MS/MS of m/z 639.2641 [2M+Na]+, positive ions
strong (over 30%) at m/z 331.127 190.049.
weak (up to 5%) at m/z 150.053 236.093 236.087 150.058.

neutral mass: 308.1372
formula: C15H20N2O5
fragments: 331.127 C15H20N2NaO5+, 190.049 C8H9NNaO3+
smiles: O=C(O)CN(C(=O)CCn1ccccc1=O)C1CCOCC1
instrument: Bruker timsTOF Pro 2
collision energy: 20/40/60 eV combined
ccs: 241.8
